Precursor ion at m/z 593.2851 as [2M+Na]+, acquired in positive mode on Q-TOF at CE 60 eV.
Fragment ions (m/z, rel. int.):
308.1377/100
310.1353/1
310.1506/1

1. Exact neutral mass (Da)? 285.1477
2. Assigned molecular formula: C16H19N3O2
3. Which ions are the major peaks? 308.1377 C16H19N3NaO2+
